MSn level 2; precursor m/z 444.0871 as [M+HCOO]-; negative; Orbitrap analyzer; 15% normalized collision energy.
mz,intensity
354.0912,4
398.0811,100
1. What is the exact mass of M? 399.0889
2. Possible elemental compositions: C19H17N3O5S (0.0 ppm), C13H16F3N3O8 (-0.1 ppm), C10H21Cl2F2N5O5 (+0.3 ppm), C14H18ClN7O3S (+2.2 ppm), C10H16F3N9OS2 (+4.4 ppm); 93 CHNOPSFCl formulas within 5 ppm
3. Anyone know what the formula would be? C19H17N3O5S
4. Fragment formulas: 398.0811 C19H16N3O5S-; 354.0912 C18H16N3O3S-
5. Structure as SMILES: CS(=O)(=O)c1cc(NC(=O)c2ccc(Cn3cccn3)cc2)cc(C(=O)O)c1
